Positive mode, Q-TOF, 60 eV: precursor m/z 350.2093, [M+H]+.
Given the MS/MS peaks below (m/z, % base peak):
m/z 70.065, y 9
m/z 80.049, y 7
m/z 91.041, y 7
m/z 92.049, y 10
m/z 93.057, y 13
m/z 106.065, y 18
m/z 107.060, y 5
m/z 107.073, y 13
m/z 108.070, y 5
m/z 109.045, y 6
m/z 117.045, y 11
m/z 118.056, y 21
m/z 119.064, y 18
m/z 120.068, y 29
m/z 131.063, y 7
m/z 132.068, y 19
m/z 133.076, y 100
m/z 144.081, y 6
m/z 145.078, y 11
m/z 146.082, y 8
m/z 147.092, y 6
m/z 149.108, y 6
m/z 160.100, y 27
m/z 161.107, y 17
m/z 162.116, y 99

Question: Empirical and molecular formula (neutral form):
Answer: C19H23N7
Question: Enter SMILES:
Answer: Cc1cc(C)n(-c2cncc(NCc3ccnc(N4CCCC4)c3)n2)n1
Question: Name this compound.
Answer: 6-(3,5-dimethyl-1H-pyrazol-1-yl)-N-{[2-(pyrrolidin-1-yl)pyridin-4-yl]methyl}pyrazin-2-amine
